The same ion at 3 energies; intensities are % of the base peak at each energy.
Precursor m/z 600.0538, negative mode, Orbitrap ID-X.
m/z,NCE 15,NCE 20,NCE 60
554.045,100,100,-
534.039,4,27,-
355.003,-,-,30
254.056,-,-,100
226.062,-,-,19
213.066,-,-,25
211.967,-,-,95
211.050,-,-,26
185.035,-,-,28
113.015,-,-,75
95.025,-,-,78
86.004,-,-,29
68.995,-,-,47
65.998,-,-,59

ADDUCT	[M+HCOO]-
FRAGMENTS	554.045 C22H16Cl2F6N3O3-, 113.015 C4H2FN2O-, 95.025 C4H3N2O-, 86.004 C3HFNO-, 68.995 CF3-, 65.998 C3NO-
FORMULA	C22H17Cl2F6N3O3
CLASS	Benzoic acids and derivatives
NAME	Fluralaner
SMILES	Cc1cc(C2=NOC(c3cc(Cl)cc(Cl)c3)(C(F)(F)F)C2)ccc1C(=O)NCC(=O)NCC(F)(F)F
